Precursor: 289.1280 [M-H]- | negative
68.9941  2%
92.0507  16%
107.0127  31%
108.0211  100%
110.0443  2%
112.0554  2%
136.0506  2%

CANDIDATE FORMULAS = C14H23FO3S (+0.3 ppm), C12H17F3N4O (-0.6 ppm), C15H16F2N4 (+3.4 ppm), C10H19FN6OS (+9.5 ppm); 23 CHNOPSFCl formulas within 10 ppm
FORMULA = C12H17F3N4O
SMILES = C(F)(F)(F)C1CCN(C(=O)Nc2cnn(CC)c2)CC1
INSTRUMENT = Bruker timsTOF Pro 2
COLLISION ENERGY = 40 eV
CCS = 167.8
